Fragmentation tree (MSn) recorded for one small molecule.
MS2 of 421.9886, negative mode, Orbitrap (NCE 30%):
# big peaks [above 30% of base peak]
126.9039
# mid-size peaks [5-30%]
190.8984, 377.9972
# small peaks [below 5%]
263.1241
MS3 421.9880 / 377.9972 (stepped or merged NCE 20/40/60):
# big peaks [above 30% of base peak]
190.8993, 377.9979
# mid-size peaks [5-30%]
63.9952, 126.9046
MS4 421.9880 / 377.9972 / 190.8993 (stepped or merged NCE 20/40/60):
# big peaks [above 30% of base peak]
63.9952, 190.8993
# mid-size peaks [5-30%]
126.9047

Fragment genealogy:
C17H13INO4-, minus CO2 gives C16H13INO2-
- What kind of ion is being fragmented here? [M-H]-
- Formula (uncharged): C17H14INO4
- Write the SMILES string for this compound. CC(C)c1cc2oc(=O)c(I)c(O)c2c(=O)n1-c1ccccc1
